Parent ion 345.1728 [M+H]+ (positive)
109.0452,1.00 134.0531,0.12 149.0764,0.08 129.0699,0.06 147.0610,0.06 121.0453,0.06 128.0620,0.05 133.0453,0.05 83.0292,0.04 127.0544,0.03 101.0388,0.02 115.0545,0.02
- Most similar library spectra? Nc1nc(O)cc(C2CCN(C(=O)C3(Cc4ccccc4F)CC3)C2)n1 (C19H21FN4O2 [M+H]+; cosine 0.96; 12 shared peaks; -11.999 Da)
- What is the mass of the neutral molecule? 344.1649
- Formula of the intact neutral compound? C18H21FN4O2
- Precursor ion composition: C18H22FN4O2+
- Product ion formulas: 149.0764 C10H10F+; 147.0610 C10H8F+; 134.0531 C9H7F+; 133.0453 C9H6F+; 129.0699 C10H9+; 121.0453 C8H6F+; 109.0452 C7H6F+
- What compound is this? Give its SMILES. O=C(N1CCCC(c2nc(=O)[nH][nH]2)C1)C1(Cc2ccccc2F)CC1
- Name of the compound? 5-(1-{1-[(2-fluorophenyl)methyl]cyclopropanecarbonyl}piperidin-3-yl)-2,3-dihydro-1H-1,2,4-triazol-3-one
- MS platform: Bruker timsTOF Pro 2
- Which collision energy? 60 eV
- Collision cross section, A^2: 172.2
